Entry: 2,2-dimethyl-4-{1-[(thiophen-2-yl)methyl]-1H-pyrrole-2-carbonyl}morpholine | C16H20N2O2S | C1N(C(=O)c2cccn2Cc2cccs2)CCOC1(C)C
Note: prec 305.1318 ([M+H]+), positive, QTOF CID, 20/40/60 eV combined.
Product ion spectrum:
- 97.0114 (100) C5H5S+
- 190.0328 (11) C10H8NOS+
- 305.1320 (8) C16H21N2O2S+
- 142.0870 (7) C7H12NO2+
- 99.0076 (5)
- 221.1288 (4) C12H17N2O2+
- 108.0452 (2) C6H6NO+
Collision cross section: 167.3
